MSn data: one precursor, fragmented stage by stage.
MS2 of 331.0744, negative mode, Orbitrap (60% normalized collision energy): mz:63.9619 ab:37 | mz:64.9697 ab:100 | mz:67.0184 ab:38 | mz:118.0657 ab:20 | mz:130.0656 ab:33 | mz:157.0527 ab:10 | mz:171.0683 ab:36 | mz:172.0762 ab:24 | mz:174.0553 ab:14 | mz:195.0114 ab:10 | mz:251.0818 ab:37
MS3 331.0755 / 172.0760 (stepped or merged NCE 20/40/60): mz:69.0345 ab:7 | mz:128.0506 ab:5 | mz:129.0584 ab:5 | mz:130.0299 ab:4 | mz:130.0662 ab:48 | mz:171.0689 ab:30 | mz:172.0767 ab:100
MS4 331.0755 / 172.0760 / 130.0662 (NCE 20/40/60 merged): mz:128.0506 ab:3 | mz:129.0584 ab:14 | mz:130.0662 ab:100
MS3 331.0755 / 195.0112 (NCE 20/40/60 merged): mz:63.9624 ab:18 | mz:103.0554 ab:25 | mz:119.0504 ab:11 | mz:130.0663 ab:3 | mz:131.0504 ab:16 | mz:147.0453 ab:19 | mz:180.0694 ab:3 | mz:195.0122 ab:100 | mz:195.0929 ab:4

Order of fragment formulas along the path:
C16H15N2O4S-, minus C5H5NO3S gives C11H10NO-, minus C2H2O gives C9H8N-
ADDUCT	[M-H]-
FORMULA	C16H16N2O4S
SMILES	Cc1noc(C)c1-c1ccc(S(=O)(=O)NCc2ccco2)cc1
NAME	4-(3,5-DIMETHYL-1,2-OXAZOL-4-YL)-N-[(FURAN-2-YL)METHYL]BENZENE-1-SULFONAMIDE
